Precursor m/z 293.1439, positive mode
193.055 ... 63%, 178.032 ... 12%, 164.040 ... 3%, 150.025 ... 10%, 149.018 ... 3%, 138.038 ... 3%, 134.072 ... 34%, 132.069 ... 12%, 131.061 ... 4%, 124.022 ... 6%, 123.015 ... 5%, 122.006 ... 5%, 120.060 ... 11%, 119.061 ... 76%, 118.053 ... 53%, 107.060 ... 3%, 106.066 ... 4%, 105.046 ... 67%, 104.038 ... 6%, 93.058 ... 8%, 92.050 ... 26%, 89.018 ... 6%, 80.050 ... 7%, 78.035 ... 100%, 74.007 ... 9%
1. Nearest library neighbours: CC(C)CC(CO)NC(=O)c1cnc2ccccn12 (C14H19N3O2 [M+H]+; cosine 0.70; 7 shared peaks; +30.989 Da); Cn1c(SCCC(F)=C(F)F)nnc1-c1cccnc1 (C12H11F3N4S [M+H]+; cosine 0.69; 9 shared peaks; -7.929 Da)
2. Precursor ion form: [M+H]+
3. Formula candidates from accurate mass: C14H20N4OS (+2.9 ppm), C19H17FN2 (-3.3 ppm), C10H20N4O6 (-5.7 ppm); 24 CHNOPSFCl formulas within 10 ppm
4. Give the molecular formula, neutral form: C14H20N4OS
5. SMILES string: CCC(O)(CC)CSc1nnc(-c2ccccn2)n1C
6. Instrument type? Bruker timsTOF Pro 2
7. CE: 60 eV
8. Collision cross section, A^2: 166.0
